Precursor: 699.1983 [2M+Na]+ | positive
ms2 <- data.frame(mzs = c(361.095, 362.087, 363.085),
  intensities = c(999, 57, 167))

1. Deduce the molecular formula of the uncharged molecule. C16H19ClN2O4
2. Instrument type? Bruker timsTOF Pro 2
3. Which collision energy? 20/40/60 eV combined
